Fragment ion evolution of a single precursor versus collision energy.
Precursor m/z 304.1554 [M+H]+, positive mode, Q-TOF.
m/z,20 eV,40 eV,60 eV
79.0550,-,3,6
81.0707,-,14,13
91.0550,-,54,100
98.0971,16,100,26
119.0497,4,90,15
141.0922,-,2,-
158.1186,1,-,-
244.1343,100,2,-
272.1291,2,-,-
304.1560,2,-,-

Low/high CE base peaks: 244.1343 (C15H18NO2+) / 91.0550 (C7H7+).
1. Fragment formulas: 244.1343 C15H18NO2+; 119.0497 C8H7O+; 98.0971 C6H12N+; 91.0550 C7H7+; 81.0707 C6H9+
2. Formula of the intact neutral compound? C17H21NO4
3. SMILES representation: C(=O)(OC)C1(NC(=O)C2Cc3ccccc3O2)CCCCC1
